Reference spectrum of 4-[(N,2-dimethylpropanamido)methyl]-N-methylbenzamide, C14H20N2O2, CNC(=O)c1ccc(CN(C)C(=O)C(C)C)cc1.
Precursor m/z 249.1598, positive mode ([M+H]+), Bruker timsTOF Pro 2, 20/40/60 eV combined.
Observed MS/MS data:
s [above 30% of base peak]	120.0812 [C8H10N+] 148.0762 [C9H10NO+]
m [5-30%]	77.0388 [C6H5+] 89.0389 [C7H5+] 90.0467 [C7H6+] 91.0544 [C7H7+] 107.0493 [C7H7O+] 249.1603 [C14H21N2O2+]
CCS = 164.4
